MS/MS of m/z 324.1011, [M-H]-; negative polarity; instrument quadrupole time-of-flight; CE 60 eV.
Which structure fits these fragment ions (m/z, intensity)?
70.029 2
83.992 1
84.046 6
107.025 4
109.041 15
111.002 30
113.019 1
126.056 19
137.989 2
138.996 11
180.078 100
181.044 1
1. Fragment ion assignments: 138.996 C5H3N2OS-; 126.056 C6H8NO2-; 111.002 C4H3N2S-; 109.041 C5H5N2O-; 84.046 C4H6NO-
2. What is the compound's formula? C14H19N3O4S
3. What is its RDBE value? 7
4. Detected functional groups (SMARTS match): ester; amide; lactam; thiazole
5. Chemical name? ethyl 4-methyl-2-(3-methyl-6-oxopiperidine-3-amido)-1,3-thiazole-5-carboxylate
6. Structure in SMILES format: CCOC(=O)c1sc(NC(=O)C2(C)CCC(=O)NC2)nc1C
